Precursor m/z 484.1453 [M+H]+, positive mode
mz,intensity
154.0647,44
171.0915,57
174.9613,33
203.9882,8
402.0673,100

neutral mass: 483.1383
formula: C25H26ClN3O3S
groups: amide; sulfonamide; benzene ring; aryl chloride
smiles: c1cccc2c(C=NNC(=O)CN(C3CCCCC3)S(=O)(=O)c3ccc(Cl)cc3)cccc12
instrument: Orbitrap ID-X, MSn scans merged into one pseudo-MS2
collision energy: NCE 15/20/40/60 merged
